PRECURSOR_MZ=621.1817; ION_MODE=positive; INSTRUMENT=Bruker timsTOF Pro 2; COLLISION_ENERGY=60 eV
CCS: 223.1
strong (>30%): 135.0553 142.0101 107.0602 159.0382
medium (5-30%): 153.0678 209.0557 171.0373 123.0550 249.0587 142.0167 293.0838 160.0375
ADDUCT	[2M+H]+
NEUTRAL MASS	310.0877
FORMULA	C13H12F2N4O3
FRAGMENTS	249.0587 C11H7F2N4O+, 142.0101 C6H2F2NO+, 135.0553 C7H7N2O+, 123.0550 C6H7N2O+, 107.0602 C6H7N2+
GROUPS	amide, pyridine, pyrazole, aryl fluoride
SMILES	C1OCC(Oc2cn[nH]c2)C1NC(=O)c1ncc(F)cc1F
